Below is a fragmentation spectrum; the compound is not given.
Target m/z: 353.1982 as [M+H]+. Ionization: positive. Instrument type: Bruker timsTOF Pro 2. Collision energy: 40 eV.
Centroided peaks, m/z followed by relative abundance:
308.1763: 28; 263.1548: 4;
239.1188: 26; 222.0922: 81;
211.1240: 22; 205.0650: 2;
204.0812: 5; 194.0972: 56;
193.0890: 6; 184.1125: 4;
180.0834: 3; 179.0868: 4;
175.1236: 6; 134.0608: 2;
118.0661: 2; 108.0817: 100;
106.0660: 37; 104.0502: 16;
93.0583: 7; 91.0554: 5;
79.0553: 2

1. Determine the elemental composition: C20H24N4O2
2. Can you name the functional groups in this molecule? amide; primary amine; tertiary amine; benzene ring; pyrrolidine
3. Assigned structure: NC(=O)C1CCCN1Cc1cccc(NC(=O)C(N)c2ccccc2)c1
